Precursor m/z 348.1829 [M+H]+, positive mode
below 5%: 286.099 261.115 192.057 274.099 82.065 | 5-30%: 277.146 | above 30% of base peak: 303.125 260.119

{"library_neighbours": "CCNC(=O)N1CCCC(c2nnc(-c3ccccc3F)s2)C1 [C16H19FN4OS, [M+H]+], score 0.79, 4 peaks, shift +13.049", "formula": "C17H22FN5O2", "fragments": "303.125 C15H16FN4O2+, 286.099 C15H13FN3O2+, 277.146 C14H18FN4O+, 260.119 C14H15FN3O+", "smiles": "C1CN(C(=O)NCC)CCC1Cc1n[nH]c(=O)n1-c1ccccc1F", "instrument": "Orbitrap ID-X", "collision_energy": "NCE 30"}
